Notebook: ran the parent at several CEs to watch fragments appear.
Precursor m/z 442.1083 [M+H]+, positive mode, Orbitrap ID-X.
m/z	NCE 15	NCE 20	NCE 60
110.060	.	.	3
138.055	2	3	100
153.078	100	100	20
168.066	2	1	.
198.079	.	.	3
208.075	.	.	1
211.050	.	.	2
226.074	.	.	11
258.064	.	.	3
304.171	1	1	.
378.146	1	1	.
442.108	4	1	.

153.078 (C8H11NO2+) dominates at low energy and 138.055 (C7H8NO2+) at high energy.
fragments	153.078 C8H11NO2+; 138.055 C7H8NO2+
formula	C21H19N3O6S
smiles	COc1ccc(OC)c(NS(=O)(=O)c2ccc3c(c2)C(=O)N(C)c2ncccc2O3)c1
